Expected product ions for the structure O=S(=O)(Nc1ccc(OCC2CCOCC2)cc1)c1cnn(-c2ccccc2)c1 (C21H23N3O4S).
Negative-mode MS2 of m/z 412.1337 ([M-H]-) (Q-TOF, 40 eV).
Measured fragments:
[313.053 ... 466, 207.024 ... 1000, 143.062 ... 370, 141.046 ... 43]
CCS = 207.9
